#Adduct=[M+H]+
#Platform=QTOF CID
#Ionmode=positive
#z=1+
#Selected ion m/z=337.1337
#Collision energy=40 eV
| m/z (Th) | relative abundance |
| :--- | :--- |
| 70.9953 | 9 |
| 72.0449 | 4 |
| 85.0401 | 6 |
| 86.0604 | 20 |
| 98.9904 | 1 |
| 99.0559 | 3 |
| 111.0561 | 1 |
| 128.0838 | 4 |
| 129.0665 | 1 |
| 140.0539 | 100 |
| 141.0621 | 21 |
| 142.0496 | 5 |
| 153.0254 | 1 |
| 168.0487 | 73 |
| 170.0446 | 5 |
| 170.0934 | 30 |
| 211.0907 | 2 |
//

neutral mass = 336.1256
formula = C15H20N4O3S
groups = amide, morpholine, thiazole
smiles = Cc1nnc(C2CN(C(=O)Cc3csc(C(C)C)n3)CCO2)o1
